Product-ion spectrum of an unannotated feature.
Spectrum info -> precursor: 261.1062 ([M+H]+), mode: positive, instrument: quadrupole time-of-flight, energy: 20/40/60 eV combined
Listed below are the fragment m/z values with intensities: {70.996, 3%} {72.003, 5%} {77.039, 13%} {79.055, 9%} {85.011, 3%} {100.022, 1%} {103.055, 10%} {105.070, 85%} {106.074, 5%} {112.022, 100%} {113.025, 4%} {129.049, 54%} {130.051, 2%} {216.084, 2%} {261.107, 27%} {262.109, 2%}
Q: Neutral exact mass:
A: 260.0983
Q: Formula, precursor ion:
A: C14H17N2OS+
Q: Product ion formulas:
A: 129.049 C5H9N2S+; 112.022 C5H6NS+; 105.070 C8H9+; 103.055 C8H7+; 77.039 C6H5+
Q: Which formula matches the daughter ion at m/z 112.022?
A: C5H6NS+
Q: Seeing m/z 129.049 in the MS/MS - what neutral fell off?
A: C9H8O
Q: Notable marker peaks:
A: 77.039 = phenyl
Q: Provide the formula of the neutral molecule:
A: C14H16N2OS
Q: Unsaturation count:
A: 8
Q: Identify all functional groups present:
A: amide; benzene ring; thiazole
Q: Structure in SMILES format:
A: c1(C)csc(CNC(=O)Cc2ccc(C)cc2)n1
